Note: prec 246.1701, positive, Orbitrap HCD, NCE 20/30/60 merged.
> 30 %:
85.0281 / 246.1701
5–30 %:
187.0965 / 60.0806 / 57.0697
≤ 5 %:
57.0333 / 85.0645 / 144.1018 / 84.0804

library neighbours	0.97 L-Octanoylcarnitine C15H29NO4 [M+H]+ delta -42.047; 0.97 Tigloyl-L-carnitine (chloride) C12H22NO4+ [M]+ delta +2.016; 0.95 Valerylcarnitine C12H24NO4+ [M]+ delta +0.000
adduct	[M]+
formula	C12H24NO4+
precursor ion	C12H24NO4+
diagnostic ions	85.0281 = acylcarnitine marker; 60.0806 = protonated trimethylamine; 57.0697 = butyl cation
class	Organonitrogen compounds / Quaternary ammonium salts
np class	Fatty acids; Fatty esters; Fatty acyl carnitines
smiles	CC(C)CC(=O)OC(CC(=O)O)C[N+](C)(C)C
name	isovaleryl-l-carnitine
